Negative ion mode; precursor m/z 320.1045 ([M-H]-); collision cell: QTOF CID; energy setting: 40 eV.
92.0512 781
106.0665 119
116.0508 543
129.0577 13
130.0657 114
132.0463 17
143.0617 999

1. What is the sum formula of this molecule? C18H15N3O3
2. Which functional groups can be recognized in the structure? carboxylic acid, amide, benzene ring, pyrazole
3. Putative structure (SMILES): Cc1ccc(C(=O)O)cc1NC(=O)c1cnn(-c2ccccc2)c1
